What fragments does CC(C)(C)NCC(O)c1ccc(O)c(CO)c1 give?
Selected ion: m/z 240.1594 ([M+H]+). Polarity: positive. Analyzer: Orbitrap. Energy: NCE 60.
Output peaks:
moz = np.array([55.0176, 57.0696, 79.0539, 80.0491, 81.0332, 91.0539, 93.0696, 94.0648, 95.0488, 103.0539, 105.0570, 106.0648, 117.0571, 118.0648, 120.0805, 121.0645, 130.0649, 131.0489, 133.0519, 148.0754])
int = np.array([19, 51, 36, 17, 7, 60, 41, 5, 21, 38, 5, 7, 5, 14, 35, 100, 61, 11, 59, 49])
